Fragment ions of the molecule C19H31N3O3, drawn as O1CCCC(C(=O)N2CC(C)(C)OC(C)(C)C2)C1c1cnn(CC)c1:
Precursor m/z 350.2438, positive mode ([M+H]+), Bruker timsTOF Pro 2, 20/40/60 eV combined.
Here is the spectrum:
> 73.0648 112 C4H9O+
> 109.0765 135 C6H9N2+
> 126.1282 210 C8H16N+
> 135.0920 50 C8H11N2+
> 144.1390 51 C8H18NO+
> 163.1234 48 C10H15N2+
> 179.0823 53 C9H11N2O2+
> 181.1341 136 C10H17N2O+
> 207.1133 140 C11H15N2O2+
> 314.2225 51 C19H28N3O+
> 332.2338 224 C19H30N3O2+
> 350.2444 999 C19H32N3O3+
Ion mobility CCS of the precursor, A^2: 187.3
